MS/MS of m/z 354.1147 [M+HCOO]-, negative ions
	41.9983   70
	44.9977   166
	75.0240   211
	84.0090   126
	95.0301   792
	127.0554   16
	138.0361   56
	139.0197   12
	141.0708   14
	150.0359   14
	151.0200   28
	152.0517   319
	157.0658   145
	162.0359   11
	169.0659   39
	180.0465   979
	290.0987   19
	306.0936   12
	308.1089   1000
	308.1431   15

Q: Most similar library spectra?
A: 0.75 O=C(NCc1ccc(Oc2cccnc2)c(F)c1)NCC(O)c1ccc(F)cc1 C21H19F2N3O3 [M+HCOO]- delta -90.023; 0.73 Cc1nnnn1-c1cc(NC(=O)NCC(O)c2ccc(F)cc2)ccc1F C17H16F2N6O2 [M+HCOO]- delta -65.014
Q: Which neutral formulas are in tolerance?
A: C19H16FNO2 (0.0 ppm), C13H24ClNO3S (-0.1 ppm), C12H24NO4PS (+0.4 ppm), C11H17F6NO2 (+0.5 ppm), C22H15NO (+3.7 ppm); 19 CHNOPSFCl formulas within 5 ppm
Q: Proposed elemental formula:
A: C19H16FNO2
Q: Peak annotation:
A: 308.1089 C19H15FNO2-; 180.0465 C9H7FNO2-; 152.0517 C8H7FNO-; 95.0301 C6H4F-; 75.0240 C6H3-
Q: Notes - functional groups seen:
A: amide; alcohol; benzene ring; aryl fluoride
Q: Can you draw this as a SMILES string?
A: O=C(NCC(O)c1cccc2ccccc12)c1cccc(F)c1
Q: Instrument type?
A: Orbitrap ID-X, MSn scans merged into one pseudo-MS2
Q: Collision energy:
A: merged NCE 15/20/40/60
